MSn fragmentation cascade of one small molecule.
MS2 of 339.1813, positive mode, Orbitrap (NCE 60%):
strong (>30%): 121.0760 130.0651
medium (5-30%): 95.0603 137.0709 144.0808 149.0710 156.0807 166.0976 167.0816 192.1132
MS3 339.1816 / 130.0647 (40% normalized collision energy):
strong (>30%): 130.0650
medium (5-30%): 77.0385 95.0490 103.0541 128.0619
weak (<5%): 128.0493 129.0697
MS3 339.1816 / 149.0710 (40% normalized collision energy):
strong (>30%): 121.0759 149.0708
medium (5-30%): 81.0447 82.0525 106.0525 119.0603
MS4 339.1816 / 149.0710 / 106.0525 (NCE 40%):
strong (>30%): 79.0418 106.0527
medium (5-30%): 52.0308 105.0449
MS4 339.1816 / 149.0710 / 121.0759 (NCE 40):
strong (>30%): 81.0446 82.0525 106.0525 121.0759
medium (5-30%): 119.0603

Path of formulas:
C19H23N4O2+, minus C10H15N3O2 gives C9H8N+
C19H23N4O2+, minus C11H14N2O gives C8H9N2O+, minus C2H3O gives C6H6N2+
C19H23N4O2+, minus C11H14N2O gives C8H9N2O+, minus CO gives C7H9N2+
adduct	[M+H]+
formula	C19H22N4O2
smiles	O=C(NC(CO)Cc1c[nH]c2ccccc12)C1CCc2nccn2C1
